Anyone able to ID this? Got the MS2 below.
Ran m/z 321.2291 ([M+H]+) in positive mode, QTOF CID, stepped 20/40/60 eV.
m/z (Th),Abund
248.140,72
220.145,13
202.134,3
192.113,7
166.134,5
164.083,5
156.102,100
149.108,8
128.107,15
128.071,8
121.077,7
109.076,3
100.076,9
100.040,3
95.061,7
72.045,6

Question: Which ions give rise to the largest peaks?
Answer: 248.140 C13H18N3O2+; 156.102 C8H14NO2+; 128.107 C7H14NO+
Question: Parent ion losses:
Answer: C4H11N (diethylamine) to 248.140
Question: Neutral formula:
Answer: C17H28N4O2
Question: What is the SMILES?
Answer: CCN(CC)C(=O)CCC(=O)N1CCC(c2ccnn2C)CC1
